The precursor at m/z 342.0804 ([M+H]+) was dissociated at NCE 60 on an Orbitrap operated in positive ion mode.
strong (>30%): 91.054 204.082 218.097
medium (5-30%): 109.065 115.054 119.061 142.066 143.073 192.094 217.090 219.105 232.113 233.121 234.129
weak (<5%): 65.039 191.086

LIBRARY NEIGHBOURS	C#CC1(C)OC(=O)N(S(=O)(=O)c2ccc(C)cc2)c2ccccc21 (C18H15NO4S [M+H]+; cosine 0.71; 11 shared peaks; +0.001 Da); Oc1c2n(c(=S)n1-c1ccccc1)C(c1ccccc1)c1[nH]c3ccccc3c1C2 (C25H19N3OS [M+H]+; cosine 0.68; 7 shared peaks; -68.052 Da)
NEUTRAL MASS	341.0722
CANDIDATE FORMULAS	C11H21ClN3O3PS (+0.4 ppm), C10H14ClF6N3O (+0.5 ppm), C18H15NO4S (+2.8 ppm); 46 CHNOPSFCl formulas within 5 ppm
FORMULA	C18H15NO4S
PRECURSOR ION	C18H16NO4S+
DIAGNOSTIC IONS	91.054 = benzyl/tropylium
SMILES	C#CC1OC(=O)N(S(=O)(=O)c2ccc(C)cc2)c2cccc(C)c21
